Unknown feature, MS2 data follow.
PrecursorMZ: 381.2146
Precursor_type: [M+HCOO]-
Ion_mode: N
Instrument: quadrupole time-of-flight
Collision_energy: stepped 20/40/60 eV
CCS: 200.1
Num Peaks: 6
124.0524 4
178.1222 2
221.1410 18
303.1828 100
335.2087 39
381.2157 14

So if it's [M+HCOO]-, the molecule itself is 381.2146 - 44.9982 = 336.2164 Da.
Elemental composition C17H28N4O3 (+0.8 ppm, RDBE 6), picked from 18 formulas within 10 ppm.
Interpretation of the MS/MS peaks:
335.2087 C17H27N4O3-, loss of formic acid from the adduct (CH2O2)
303.1828 C16H23N4O2-, loss of C2H6O3
221.1410 C11H17N4O-, loss of C7H12O4
124.0524 C5H6N3O-, loss of C13H23NO4
The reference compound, COC(C)(C)CC(=O)N1CCC(CNC(=O)c2cnn(C)c2)CC1, has the formula C17H28N4O3.
